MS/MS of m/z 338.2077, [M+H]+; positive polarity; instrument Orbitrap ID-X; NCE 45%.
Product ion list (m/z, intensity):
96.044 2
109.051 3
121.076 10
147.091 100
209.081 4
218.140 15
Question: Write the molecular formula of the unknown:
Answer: C18H23N7
Question: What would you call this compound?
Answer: 1-{5-METHYL-6-PROPYL-[1,2,4]TRIAZOLO[1,5-A]PYRIMIDIN-7-YL}-4-(PYRIDIN-2-YL)PIPERAZINE
Question: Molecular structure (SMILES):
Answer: CCCc1c(C)nc2ncnn2c1N1CCN(c2ccccn2)CC1
